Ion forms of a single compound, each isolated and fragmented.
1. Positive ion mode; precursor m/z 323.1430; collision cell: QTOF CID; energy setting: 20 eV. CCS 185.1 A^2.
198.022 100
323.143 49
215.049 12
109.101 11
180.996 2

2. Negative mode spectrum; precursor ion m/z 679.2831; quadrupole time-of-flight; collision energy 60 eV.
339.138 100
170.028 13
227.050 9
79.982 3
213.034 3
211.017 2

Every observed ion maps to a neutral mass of 340.1463 from 323.1430 as [M+H-H2O]+, 340.1452 from 679.2831 as [2M-H]-.
Candidate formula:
C16H24N2O4S
Give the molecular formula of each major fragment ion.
from the [M+H-H2O]+ precursor, 198.022 C8H8NO3S+; 109.101 C8H13+
Give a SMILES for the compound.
Cc1c(C(=O)NCC2(O)CCCCCC2)cccc1S(N)(=O)=O
